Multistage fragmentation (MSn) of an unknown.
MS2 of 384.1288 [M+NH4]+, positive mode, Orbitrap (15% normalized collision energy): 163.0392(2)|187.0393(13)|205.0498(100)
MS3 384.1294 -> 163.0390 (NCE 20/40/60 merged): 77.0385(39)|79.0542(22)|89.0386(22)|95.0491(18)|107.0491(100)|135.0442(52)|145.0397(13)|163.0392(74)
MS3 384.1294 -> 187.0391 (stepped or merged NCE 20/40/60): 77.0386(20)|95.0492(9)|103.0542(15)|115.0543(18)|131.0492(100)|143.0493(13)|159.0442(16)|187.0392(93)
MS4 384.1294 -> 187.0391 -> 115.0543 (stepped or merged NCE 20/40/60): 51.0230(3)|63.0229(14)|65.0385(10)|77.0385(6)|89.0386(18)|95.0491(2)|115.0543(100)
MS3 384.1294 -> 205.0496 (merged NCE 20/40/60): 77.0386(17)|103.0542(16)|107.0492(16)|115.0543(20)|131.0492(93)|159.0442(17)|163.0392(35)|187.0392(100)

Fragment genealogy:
C17H22NO9+ -(C8H15NO6)-> C9H7O3+
C17H22NO9+ -(C6H15NO6)-> C11H7O3+ -(C2O3)-> C9H7+
C17H22NO9+ -(C6H13NO5)-> C11H9O4+
formula	C17H18O9
class	Carbohydrates and carbohydrate conjugates
smiles	O=C(O)C=Cc1ccc2occc2c1OC1OC(CO)C(O)C(O)C1O
